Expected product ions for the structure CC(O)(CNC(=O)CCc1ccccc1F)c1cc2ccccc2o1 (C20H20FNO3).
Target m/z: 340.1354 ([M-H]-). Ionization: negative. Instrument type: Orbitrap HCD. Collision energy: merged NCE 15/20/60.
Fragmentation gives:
117.0339|27 [C8H5O-]
146.0604|19 [C9H8NO-]
160.0762|7 [C10H10NO-]
184.0763|5 [C12H10NO-]
202.0869|100 [C12H12NO2-]
222.0930|15 [C12H13FNO2-]
340.1345|4 [C20H19FNO3-]
